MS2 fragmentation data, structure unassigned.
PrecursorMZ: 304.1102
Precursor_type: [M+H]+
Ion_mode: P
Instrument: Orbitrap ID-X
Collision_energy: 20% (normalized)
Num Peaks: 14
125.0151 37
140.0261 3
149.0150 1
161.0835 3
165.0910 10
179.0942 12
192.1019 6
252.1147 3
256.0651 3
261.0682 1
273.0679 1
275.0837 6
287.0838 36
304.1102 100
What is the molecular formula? C17H18ClNO2. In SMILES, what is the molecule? COc1cc2c(cc1OC)C(c1ccc(Cl)cc1)NCC2.
